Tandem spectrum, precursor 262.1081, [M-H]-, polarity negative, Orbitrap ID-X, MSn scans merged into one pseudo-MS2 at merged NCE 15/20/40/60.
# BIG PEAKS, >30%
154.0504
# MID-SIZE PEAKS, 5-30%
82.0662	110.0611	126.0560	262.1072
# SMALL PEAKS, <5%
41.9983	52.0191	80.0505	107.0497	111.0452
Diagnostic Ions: 41.9983 = cyanate
Formula: C14H17NO4
Rdbe: 7
Smiles: c1cccc(COC(=O)N2CCCCC2C(=O)O)c1
Name: (S)-1-N-Cbz-Pipecolinic acid
